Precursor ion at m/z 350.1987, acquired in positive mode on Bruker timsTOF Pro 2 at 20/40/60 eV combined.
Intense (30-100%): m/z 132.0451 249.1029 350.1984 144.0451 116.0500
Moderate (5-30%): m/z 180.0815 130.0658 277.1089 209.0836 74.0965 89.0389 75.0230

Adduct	[M+H]+
Candidate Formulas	C9H26ClF2N9O (-0.8 ppm), C20H23N5O (+3.3 ppm), C18H33Cl2NO (-7.1 ppm); 27 CHNOPSFCl formulas within 10 ppm
Formula	C20H23N5O
Fragments	249.1029 C16H13N2O+; 180.0815 C13H10N+; 132.0451 C8H6NO+; 130.0658 C9H8N+; 116.0500 C8H6N+
Smiles	CCN(CC)Cc1ccccc1NC(=O)c1cccc(-n2ccnn2)c1
